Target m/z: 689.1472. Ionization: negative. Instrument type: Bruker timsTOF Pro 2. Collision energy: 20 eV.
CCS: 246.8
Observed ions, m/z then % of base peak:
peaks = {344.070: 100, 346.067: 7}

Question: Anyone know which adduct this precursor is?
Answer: [2M-H]-
Question: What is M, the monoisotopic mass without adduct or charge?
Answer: 345.0768
Question: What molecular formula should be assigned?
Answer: C18H16ClNO4
Question: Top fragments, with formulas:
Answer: 344.070 C18H15ClNO4-
